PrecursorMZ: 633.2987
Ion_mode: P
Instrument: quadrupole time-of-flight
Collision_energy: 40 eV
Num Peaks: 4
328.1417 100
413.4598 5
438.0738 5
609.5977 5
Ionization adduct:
[2M+Na]+
Neutral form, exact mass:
305.1540
Elemental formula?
C16H20FN3O2
